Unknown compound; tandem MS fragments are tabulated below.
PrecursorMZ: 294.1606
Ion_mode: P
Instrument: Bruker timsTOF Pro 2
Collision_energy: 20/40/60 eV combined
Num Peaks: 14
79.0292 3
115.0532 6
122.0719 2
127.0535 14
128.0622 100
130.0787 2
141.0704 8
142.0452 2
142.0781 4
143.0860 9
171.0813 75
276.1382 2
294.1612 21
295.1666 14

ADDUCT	[M+H-NH3]+
FRAGMENTS	171.0813 C12H11O+, 143.0860 C11H11+, 141.0704 C11H9+, 128.0622 C10H8+, 127.0535 C10H7+
FORMULA	C18H22N4O
RDBE	10
SMILES	C1CCc2ccc(C(=O)NCc3cc(N)ccn3)cc2C1CN
